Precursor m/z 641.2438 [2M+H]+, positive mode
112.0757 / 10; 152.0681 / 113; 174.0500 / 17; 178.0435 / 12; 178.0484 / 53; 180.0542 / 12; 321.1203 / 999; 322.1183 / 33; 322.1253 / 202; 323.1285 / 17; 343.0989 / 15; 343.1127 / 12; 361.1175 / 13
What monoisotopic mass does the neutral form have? 320.1195. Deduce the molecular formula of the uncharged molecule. C16H20N2O3S. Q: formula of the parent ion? C32H41N4O6S2+. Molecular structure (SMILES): CCC1(NC(=O)c2nc(-c3ccco3)sc2C)CCOCC1. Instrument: Bruker timsTOF Pro 2. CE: stepped 20/40/60 eV. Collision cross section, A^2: 241.4.
